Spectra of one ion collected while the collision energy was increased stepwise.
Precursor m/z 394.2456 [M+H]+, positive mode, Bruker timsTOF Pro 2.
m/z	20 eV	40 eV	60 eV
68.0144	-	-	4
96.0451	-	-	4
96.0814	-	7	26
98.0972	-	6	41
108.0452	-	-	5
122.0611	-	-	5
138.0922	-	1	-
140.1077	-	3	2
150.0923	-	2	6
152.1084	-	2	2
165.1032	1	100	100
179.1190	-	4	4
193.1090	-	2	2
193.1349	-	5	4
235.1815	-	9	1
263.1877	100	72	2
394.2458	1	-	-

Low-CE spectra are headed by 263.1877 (C14H23N4O+); high-CE spectra are headed by 165.1032 (C9H13N2O+).
Chemical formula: C19H31N5O4. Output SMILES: CC(C)CCn1cc(C(=O)N2CCCCC2COC(=O)N2CCOCC2)nn1.
